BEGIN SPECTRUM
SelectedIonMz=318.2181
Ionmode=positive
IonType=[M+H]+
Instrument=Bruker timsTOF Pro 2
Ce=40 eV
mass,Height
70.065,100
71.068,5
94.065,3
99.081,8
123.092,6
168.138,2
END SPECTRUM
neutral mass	317.2103
precursor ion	C18H28N3O2+
fragments	123.092 C7H11N2+; 99.081 C6H11O+; 70.065 C4H8N+
diagnostic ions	70.065 = pyrrolinium (proline/pyrrolidine immonium)
formula	C18H27N3O2
rdbe	7
groups	amide; pyridine; pyrrolidine
smiles	CN(Cc1cccnc1)C(=O)C1CCCN1C(=O)CC(C)(C)C
